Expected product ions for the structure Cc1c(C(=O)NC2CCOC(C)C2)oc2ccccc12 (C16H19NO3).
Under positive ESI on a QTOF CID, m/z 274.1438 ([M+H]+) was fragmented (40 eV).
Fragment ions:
159.045   100%;
103.055   12%;
176.072   6%;
81.070   5%;
131.049   3%;
79.054   3%;
105.070   3%;
77.038   2%
Collision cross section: 163.8
